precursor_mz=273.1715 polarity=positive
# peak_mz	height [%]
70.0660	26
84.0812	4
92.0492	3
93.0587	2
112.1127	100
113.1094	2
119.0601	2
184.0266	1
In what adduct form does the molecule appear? [M+H]+. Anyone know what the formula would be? C15H20N4O. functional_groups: tertiary amine; pyridine; pyrrolidine. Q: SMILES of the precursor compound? CCCN1CCCC1c1nc(Cc2cccnc2)no1. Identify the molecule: 3-{[5-(1-propylpyrrolidin-2-yl)-1,2,4-oxadiazol-3-yl]methyl}pyridine. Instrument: Bruker timsTOF Pro 2. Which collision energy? 60 eV. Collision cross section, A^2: 163.7.
